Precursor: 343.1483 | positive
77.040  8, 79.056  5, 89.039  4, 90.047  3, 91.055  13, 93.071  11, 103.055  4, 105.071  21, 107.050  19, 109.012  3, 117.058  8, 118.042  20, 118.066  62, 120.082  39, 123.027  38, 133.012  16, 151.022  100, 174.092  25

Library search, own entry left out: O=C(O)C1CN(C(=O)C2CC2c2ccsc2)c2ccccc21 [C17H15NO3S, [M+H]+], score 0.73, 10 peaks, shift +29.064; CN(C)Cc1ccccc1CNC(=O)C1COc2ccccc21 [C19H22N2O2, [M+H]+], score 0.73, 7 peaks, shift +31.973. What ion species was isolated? [M+H]+. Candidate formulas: C19H22N2O2S (+2.4 ppm), C11H18N8O5 (+2.9 ppm), C17H24FO4P (+4.1 ppm), C11H21ClF2N6O2 (+8.1 ppm); 65 CHNOPSFCl formulas within 10 ppm. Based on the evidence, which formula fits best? C19H22N2O2S. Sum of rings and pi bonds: 10. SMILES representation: CN(C)Cc1ccccc1CNC(=O)C1CSc2ccccc2O1. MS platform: Bruker timsTOF Pro 2. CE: 60 eV. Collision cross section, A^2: 174.6.
